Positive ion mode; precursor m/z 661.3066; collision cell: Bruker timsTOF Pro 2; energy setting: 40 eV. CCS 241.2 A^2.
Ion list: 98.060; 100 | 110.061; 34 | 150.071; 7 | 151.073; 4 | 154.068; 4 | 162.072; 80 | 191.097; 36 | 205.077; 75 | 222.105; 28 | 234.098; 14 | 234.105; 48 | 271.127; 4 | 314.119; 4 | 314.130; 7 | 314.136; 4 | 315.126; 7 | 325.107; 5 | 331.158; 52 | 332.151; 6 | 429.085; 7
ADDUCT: [2M+H]+
FORMULA: C17H19FN4O2
SMILES: Cc1noc(C)c1CNC(=O)NCCc1c[nH]c2cc(F)ccc12
